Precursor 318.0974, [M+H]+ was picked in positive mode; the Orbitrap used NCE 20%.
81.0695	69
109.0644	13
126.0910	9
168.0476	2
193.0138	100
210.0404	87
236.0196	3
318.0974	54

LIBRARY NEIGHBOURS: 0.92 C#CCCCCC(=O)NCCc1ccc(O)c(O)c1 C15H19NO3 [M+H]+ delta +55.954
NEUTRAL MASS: 317.0908
FORMULA: C17H19NOS2
FRAGMENTS: 236.0196 C11H10NOS2+, 210.0404 C10H12NS2+, 193.0138 C10H9S2+, 126.0910 C7H12NO+, 109.0644 C7H9O+, 81.0695 C6H9+
SMILES: O=C(NCCc1ccc(-c2cccs2)s1)C1CC=CCC1
